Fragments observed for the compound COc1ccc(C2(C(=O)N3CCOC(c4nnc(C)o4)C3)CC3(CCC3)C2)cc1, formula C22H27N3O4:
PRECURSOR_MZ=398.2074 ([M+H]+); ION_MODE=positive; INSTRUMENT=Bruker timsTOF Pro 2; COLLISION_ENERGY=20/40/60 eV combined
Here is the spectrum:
 m/z (Th)    Height       ion
   91.055         4     C7H7+
  121.066        24    C8H9O+
  127.055         2    C10H7+
  129.071         3    C10H9+
  133.066         9    C9H9O+
  144.058         9
  145.065         6   C10H9O+
  146.073         2
  147.081         5  C10H11O+
  158.074         6
  159.082        31  C11H11O+
  170.095         2
  172.089         3
  173.097        11  C12H13O+
  201.129       100  C14H17O+
  398.209         9 C22H28N3O4+
